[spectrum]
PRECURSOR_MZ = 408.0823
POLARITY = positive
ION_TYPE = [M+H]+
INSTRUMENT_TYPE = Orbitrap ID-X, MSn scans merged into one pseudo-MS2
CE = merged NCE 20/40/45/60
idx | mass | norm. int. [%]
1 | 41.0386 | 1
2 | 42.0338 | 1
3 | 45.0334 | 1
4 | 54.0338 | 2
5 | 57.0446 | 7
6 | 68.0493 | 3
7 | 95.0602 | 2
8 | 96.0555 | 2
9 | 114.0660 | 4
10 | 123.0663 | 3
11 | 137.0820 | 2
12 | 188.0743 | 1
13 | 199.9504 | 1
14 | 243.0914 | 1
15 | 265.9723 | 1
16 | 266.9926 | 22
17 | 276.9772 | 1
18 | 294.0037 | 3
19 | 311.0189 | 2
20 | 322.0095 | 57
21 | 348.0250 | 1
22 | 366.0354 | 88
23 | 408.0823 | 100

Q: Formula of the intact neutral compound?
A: C17H19BrFN5O
Q: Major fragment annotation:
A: 322.0095 C12H10BrFN5+, 266.9926 C11H9BrFN2+
Q: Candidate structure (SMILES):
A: Cc1nc(-c2cn(CCO)c(-c3ccc(Br)cc3F)n2)n(C(C)C)n1
